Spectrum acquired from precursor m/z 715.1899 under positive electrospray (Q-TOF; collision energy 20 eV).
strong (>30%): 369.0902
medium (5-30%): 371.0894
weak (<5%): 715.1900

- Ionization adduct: [2M+Na]+
- Formula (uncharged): C14H19FN2O5S
- RDB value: 6
